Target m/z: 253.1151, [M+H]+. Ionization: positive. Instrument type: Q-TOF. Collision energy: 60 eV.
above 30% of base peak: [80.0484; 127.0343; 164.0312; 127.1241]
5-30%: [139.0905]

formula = C13H14F2N2O
smiles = O=C(C1CCNC1)N1CCc2c(F)cc(F)cc21
